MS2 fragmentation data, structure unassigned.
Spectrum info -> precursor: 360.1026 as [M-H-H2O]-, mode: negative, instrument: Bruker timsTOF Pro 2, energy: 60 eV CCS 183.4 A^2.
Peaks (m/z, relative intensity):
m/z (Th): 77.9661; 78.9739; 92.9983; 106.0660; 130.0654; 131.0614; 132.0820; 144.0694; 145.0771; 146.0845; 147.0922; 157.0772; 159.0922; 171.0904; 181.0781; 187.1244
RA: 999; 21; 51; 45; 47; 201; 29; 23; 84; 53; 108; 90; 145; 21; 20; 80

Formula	C17H21N3O5S
Smiles	Cc1cc(C(=O)O)ccc1S(=O)(=O)Nc1cnn(C2CCOCC2)c1C
